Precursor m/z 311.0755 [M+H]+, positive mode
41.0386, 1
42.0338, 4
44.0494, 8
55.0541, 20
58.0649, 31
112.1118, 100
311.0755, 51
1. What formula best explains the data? C14H19BrN2O
2. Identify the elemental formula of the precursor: C14H20BrN2O+
3. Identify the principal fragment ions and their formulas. 112.1118 C7H14N+; 58.0649 C3H8N+; 55.0541 C4H7+
4. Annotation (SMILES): O=C(CN1CCCCCC1)Nc1ccc(Br)cc1
5. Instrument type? Orbitrap ID-X, MSn scans merged into one pseudo-MS2
6. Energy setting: NCE 20/30/40/60 merged
